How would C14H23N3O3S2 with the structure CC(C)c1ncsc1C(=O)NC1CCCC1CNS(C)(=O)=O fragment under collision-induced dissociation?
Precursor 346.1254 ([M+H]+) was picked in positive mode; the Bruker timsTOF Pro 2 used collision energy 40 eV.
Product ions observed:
strong: 128.053 [C6H10NS+] 154.033 [C7H8NOS+] | medium: 99.027 113.030 [C5H7NS+] 126.037 [C6H8NS+] 136.022 [C7H6NS+] 156.029 171.059 [C7H11N2OS+] | weak: 86.006 [C3H4NS+] 108.012 [C2H6NO2S+] 112.022 [C5H6NS+] 127.022
